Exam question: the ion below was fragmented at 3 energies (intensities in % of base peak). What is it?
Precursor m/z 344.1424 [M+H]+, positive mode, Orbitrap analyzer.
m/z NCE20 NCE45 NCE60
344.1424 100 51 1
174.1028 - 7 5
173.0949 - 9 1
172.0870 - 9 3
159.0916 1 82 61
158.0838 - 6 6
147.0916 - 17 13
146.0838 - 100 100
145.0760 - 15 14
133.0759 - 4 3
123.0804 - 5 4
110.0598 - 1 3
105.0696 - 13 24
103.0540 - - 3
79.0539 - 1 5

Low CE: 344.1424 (C18H22N3O2S+) most intense. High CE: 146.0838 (C9H10N2+) most intense.
Exercise: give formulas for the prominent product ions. 159.0916 C10H11N2+; 147.0916 C9H11N2+; 146.0838 C9H10N2+; 145.0760 C9H9N2+; 105.0696 C8H9+. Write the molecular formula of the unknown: C18H21N3O2S. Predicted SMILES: Cc1ccc(S(=O)(=O)NCCc2cn3cccc(C)c3n2)c(C)c1.
